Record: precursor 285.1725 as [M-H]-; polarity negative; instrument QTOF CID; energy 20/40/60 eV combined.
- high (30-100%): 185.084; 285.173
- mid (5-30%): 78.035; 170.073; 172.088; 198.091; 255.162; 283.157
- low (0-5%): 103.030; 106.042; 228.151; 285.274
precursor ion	C16H21N4O-
formula	C16H22N4O
rdbe	8
smiles	c1(NC(CO)CC(C)C)cc(C)nc(-c2ccncc2)n1
